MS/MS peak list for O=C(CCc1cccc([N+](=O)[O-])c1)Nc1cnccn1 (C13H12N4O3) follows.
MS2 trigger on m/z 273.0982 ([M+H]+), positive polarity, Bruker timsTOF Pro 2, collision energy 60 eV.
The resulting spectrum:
96.0559	100
79.0294	54
103.0546	31
69.0448	28
104.0621	24
78.0465	20
77.0385	18
91.0543	11
Collision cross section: 155.6
